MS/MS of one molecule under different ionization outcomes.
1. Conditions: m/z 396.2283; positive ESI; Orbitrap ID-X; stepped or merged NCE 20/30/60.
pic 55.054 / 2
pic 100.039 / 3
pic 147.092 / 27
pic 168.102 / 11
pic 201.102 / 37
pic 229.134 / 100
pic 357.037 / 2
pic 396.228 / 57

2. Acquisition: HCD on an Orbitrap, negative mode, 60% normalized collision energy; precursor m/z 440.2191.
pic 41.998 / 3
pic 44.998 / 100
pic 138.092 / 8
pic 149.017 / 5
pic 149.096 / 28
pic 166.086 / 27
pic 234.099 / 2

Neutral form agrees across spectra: 395.2210 from 396.2283 as [M+H]+, 395.2209 from 440.2191 as [M+HCOO]-.
Q: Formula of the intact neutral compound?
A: C23H29N3O3
Q: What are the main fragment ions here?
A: from the [M+HCOO]- precursor, 41.998 CNO-
Q: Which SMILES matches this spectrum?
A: C(=O)(NC1CCCC1)C1CC(=O)N(c2ccc3c(c2)CCN3C(=O)C2CCC2)C1
